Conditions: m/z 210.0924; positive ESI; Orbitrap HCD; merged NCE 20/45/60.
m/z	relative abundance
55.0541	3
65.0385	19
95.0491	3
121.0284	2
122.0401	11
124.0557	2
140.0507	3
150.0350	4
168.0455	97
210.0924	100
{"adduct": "[M+H]+", "formula": "C11H12FNO2", "smiles": "O=C(O)c1ccc(F)c(N2CCCC2)c1"}
